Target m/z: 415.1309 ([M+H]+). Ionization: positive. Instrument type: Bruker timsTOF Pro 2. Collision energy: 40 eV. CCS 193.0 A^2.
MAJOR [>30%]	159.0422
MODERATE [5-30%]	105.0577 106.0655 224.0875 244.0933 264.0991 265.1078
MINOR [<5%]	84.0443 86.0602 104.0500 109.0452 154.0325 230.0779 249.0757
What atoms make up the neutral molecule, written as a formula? C19H21F3N2O3S. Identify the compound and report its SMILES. Cc1ccc(NCc2ccccc2C(F)(F)F)cc1S(=O)(=O)N1CCOCC1.
